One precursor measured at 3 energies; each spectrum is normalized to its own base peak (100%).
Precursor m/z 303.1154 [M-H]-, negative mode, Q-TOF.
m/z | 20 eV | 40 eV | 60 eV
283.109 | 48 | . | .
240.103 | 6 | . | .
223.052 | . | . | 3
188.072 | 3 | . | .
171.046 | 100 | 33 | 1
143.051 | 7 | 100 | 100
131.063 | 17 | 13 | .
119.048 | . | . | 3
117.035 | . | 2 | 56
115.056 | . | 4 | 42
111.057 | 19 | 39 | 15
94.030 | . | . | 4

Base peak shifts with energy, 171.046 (C11H7O2-) first, then 143.051 (C10H7O-) at the top of the ramp.
Based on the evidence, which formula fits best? C16H17FN2O3
Structure, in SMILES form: Cc1oc2ccccc2c1CC(=O)N1CC(F)CC1C(N)=O
